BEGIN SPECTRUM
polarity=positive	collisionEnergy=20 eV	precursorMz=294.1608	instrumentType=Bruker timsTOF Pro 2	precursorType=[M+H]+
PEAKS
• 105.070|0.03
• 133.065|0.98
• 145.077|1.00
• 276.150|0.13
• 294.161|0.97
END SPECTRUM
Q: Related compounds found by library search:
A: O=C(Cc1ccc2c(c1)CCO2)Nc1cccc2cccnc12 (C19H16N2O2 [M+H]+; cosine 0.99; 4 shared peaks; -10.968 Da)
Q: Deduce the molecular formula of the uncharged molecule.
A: C18H19N3O
Q: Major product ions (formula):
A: 276.150 C18H18N3+, 145.077 C9H9N2+, 133.065 C9H9O+
Q: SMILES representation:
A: Cc1ccc(C)c(C(=O)NCCc2nc3ccccc3[nH]2)c1
